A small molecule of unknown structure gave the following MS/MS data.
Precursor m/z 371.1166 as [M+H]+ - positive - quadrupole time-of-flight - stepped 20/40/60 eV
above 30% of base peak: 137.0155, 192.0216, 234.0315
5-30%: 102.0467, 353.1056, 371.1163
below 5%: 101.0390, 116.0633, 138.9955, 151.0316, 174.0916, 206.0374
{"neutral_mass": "370.1084", "fragments": "234.0315 C12H9ClNO2+; 192.0216 C10H7ClNO+; 102.0467 C8H6+", "formula": "C20H19ClN2O3", "rdbe": "12", "groups": "amide, methoxy, benzene ring, aryl chloride", "smiles": "COCc1ccc(NC(=O)CCc2ncc(-c3ccc(Cl)cc3)o2)cc1"}
